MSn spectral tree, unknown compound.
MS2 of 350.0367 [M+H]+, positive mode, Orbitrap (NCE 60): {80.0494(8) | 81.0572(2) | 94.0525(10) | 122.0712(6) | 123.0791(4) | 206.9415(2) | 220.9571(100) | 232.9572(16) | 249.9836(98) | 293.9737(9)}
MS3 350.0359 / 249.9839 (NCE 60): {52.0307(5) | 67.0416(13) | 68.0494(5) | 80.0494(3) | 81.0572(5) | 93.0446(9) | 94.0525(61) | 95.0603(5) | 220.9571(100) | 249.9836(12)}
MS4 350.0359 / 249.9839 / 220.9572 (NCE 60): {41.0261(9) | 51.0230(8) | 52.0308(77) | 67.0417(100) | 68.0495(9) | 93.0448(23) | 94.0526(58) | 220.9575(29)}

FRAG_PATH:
C11H17IN3O2+, minus C5H8O2 gives C6H9IN3+, minus CH3N gives C5H6IN2+
FORMULA: C11H16IN3O2
SMILES: CC(C)(C)OC(=O)N1CCc2nc(I)[nH]c2C1
